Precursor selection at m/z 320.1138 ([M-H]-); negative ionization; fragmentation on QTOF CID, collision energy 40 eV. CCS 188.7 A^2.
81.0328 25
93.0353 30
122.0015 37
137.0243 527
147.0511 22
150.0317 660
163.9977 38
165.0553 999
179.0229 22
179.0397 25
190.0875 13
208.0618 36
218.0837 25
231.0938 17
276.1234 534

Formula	C16H19NO6
Neutral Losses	CO2 (carbon dioxide) to 276.1234
Groups	carboxylic acid, amide, methoxy, benzene ring, piperidine
Smiles	COc1cc(C(=O)N2CCCC(C(=O)O)C2)cc2c1OCCO2
